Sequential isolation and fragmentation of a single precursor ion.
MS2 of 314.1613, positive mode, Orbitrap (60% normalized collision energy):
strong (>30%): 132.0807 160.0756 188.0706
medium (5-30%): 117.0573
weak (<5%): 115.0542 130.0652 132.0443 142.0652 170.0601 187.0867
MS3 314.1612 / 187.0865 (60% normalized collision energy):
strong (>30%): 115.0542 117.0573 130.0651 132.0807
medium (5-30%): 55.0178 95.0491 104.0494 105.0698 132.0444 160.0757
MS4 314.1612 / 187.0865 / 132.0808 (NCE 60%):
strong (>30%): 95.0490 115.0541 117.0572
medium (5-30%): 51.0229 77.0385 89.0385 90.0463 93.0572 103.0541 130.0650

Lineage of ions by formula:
C16H20N5O2+, minus C5H9N3O gives C11H11N2O+, minus C2HNO gives C9H10N+
{"adduct": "[M+H]+", "formula": "C16H19N5O2", "smiles": "CC(NC(=O)c1ccccc1N1CCCC1=O)c1nncn1C"}
